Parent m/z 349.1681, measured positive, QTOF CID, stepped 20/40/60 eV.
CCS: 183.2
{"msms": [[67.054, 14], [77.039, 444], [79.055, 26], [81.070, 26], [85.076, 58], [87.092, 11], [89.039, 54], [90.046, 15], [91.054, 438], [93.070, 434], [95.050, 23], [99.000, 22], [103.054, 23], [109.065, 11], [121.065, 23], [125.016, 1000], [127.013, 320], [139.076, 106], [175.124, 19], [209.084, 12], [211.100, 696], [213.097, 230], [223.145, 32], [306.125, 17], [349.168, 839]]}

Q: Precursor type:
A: [M+H]+
Q: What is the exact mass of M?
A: 348.1605
Q: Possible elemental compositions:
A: C12H24F4N4OS (+0.4 ppm), C19H25ClN2O2 (+1.1 ppm), C14H28ClF3N2S (-1.6 ppm); 57 CHNOPSFCl formulas within 10 ppm
Q: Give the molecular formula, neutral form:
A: C19H25ClN2O2
Q: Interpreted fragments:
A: 211.100 C11H16ClN2+, 125.016 C7H6Cl+, 93.070 C7H9+, 91.054 C7H7+, 77.039 C6H5+
Q: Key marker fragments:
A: 125.016 = chlorobenzyl, 91.054 = benzyl/tropylium, 77.039 = phenyl
Q: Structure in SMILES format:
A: O=C(C1CC12CCOCC2)N1CCN(Cc2ccc(Cl)cc2)CC1
